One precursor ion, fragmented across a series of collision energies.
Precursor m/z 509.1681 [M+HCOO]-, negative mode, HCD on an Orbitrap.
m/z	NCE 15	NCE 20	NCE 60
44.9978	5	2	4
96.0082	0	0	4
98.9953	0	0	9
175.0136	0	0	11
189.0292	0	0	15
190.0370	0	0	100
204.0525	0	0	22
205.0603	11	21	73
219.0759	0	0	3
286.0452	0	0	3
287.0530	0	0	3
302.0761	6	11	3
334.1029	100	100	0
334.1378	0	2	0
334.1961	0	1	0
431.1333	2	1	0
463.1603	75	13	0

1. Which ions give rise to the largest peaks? 463.1603 C24H23N4O6-, 334.1029 C15H16N3O6-
2. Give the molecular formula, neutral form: C24H24N4O6
3. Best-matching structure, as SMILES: COC(=O)C(Cc1c[nH]c2ccccc12)NC(=O)Cn1cnc2cc(OC)c(OC)cc2c1=O
